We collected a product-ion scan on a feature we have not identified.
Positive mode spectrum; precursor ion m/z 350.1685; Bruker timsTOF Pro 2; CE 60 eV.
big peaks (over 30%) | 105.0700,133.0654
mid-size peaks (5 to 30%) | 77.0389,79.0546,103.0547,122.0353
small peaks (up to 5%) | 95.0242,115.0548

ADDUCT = [M+H]+
PRECURSOR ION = C18H22F2N3O2+
FRAGMENTS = 105.0700 C8H9+, 103.0547 C8H7+, 79.0546 C6H7+, 77.0389 C6H5+
DIAGNOSTIC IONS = 77.0389 = phenyl
FORMULA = C18H21F2N3O2
GROUPS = amide, benzene ring, pyrazole
SMILES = CC(C)Cn1ncc(C(=O)NC2CCOc3ccccc32)c1C(F)F
